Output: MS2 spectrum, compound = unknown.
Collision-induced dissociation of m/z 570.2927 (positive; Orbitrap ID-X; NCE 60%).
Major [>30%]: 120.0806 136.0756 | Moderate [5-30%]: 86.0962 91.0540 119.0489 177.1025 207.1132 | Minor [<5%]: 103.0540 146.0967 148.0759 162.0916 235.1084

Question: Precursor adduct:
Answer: [M+H]+
Question: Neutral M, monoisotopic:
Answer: 569.2849
Question: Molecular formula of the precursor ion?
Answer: C29H40N5O7+
Question: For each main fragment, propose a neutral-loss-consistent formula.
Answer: 207.1132 C11H15N2O2+; 177.1025 C10H13N2O+; 162.0916 C10H12NO+; 136.0756 C8H10NO+; 120.0806 C8H10N+; 119.0489 C8H7O+; 91.0540 C7H7+; 86.0962 C5H12N+
Question: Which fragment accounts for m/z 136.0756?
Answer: C8H10NO+
Question: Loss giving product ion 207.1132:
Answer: C18H25N3O5
Question: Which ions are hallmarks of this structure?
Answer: 136.0756 = tyrosine immonium, 120.0806 = phenylalanine immonium, 91.0540 = benzyl/tropylium, 86.0962 = leucine/isoleucine immonium
Question: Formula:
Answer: C29H39N5O7
Question: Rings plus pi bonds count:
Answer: 13
Question: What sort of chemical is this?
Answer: Organic acids and derivatives > Carboxylic acids and derivatives > Amino acids, peptides, and analogues
Question: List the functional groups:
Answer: carboxylic acid; amide; phenol; primary amine; benzene ring
Question: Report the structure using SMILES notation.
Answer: CC(C)CC(NC(=O)C(Cc1ccccc1)NC(=O)CNC(=O)C(C)NC(=O)C(N)Cc1ccc(O)cc1)C(=O)O
Question: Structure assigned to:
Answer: DADLE
